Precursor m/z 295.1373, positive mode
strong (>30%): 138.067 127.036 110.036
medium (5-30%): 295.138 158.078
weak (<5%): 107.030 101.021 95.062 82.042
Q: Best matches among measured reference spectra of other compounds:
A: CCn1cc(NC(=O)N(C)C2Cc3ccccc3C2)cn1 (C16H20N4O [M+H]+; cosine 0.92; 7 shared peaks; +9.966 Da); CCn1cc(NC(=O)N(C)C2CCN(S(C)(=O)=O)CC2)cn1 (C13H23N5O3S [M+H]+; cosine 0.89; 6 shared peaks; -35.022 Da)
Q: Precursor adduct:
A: [M+H]+
Q: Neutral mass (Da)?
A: 294.1292
Q: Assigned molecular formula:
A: C14H16F2N4O
Q: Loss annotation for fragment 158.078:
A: C6H7N3O
Q: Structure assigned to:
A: 1-[(2,4-difluorophenyl)methyl]-3-(1-ethyl-1H-pyrazol-4-yl)-1-methylurea
Q: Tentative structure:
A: c1(NC(=O)N(C)Cc2ccc(F)cc2F)cnn(CC)c1
Q: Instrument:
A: Bruker timsTOF Pro 2
Q: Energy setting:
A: 20/40/60 eV combined
Q: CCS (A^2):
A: 170.9
